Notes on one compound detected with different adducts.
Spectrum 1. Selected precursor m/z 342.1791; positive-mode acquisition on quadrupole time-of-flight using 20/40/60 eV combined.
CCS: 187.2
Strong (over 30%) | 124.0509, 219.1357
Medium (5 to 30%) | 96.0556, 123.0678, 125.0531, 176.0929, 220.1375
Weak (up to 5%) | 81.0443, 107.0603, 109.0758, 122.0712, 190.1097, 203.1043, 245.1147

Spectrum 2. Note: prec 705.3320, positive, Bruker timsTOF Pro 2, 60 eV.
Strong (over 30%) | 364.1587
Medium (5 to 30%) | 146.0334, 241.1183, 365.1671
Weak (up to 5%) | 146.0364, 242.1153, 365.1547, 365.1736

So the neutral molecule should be 341.1718 from 342.1791 as [M+H]+; 341.1714 from 705.3320 as [2M+Na]+.
1. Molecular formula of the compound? C15H19N9O
2. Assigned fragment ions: from the [2M+Na]+ precursor, 364.1587 C15H19N9NaO+, 241.1183 C10H14N6Na+, 146.0334 C5H5N3NaO+
3. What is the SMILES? Cc1nc2cncc(N3CCN(C(=O)Nc4ccn(C)n4)CC3)n2n1
